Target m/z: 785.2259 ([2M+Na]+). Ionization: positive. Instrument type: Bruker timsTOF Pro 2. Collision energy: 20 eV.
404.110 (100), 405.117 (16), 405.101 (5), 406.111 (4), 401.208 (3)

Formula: C19H18F3NO4
Precursor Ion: C38H36F6N2NaO8+
Rdbe: 10
